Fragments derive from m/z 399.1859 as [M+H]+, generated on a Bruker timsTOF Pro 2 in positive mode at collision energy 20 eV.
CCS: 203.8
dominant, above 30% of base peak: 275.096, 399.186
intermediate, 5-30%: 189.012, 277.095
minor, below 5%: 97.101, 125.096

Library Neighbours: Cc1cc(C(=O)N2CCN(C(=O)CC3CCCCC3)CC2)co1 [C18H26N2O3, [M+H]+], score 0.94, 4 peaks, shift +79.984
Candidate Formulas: C29H22N2 (+0.8 ppm), C21H26N4O2S (+2.5 ppm), C23H27ClN2O2 (+6.3 ppm), C12H28Cl2N10O (-9.6 ppm); 103 CHNOPSFCl formulas within 10 ppm
Formula: C21H26N4O2S
Smiles: O=C(CC1CCCCC1)N1CCN(C(=O)c2cnc(-c3ccccn3)s2)CC1
